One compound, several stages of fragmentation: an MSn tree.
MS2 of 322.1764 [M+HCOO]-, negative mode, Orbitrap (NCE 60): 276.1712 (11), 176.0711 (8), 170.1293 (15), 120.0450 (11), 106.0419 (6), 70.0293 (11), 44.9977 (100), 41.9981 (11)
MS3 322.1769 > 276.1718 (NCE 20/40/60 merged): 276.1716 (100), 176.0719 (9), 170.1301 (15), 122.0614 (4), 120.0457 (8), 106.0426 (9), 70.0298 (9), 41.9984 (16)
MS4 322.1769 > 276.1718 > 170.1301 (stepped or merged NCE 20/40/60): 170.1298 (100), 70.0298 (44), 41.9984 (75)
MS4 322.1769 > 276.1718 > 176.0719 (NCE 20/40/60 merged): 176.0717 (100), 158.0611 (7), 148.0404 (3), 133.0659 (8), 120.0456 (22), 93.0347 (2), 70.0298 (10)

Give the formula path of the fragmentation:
C16H24N3O4- -(CH2O2)-> C15H22N3O2- -(C7H6O)-> C8H16N3O-
C16H24N3O4- -(CH2O2)-> C15H22N3O2- -(C5H12N2)-> C10H10NO2-
{"formula": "C15H23N3O2", "smiles": "CC(C(=O)NCc1cccc(O)c1)N1CCN(C)CC1"}
